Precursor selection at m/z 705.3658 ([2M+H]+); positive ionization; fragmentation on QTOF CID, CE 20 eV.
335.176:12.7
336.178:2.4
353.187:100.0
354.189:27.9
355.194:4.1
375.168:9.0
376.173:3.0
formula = C21H24N2O3
precursor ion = C42H49N4O6+
smiles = C1(C(=O)NCc2cccc(CO)c2)CC(=O)N(c2ccccc2CC)C1
name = 1-(2-ethylphenyl)-N-{[3-(hydroxymethyl)phenyl]methyl}-5-oxopyrrolidine-3-carboxamide
